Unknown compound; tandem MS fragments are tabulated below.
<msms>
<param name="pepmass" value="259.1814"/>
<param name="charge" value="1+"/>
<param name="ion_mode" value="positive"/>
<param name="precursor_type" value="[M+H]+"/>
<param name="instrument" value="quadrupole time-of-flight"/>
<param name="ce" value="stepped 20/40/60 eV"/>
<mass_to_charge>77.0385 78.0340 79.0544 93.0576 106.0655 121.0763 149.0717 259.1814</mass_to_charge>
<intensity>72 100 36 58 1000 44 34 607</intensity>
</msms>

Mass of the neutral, [M+H]+ basis: 259.1814 - 1.0073 = 258.1741 Da
Q: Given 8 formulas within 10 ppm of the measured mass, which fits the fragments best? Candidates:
C13H23FN2O2 -0.9 ppm, 7%
C16H22N2O +3.5 ppm, 100%
C6H20F2N8O +5.1 ppm, 82%
C9H19FN8 +9.5 ppm, 97%
C13H26N2OS -9.5 ppm, 7%
Both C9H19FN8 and C16H22N2O rationalize the MS/MS pattern to the same extent, and the correct formula is C16H22N2O (+3.5 ppm, RDBE 7).
Top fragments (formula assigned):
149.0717 C8H9N2O+, loss of C8H14
121.0763 C7H9N2+, loss of C9H14O
106.0655 C7H8N+, loss of C9H15NO
93.0576 C6H7N+, loss of C10H16NO
79.0544 C6H7+, loss of C10H16N2O
78.0340 C5H4N+, loss of C11H19NO
77.0385 C6H5+, loss of C10H18N2O
Interpreted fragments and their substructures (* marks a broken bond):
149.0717 *C(=O)NCCc1cccnc1
121.0763 *NCCc1cccnc1
106.0655 *CCc1cccnc1
93.0576 *Cc1cccnc1
We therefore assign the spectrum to C=CCC1(C(=O)NCCc2cccnc2)CCCC1, a compound of formula C16H22N2O.
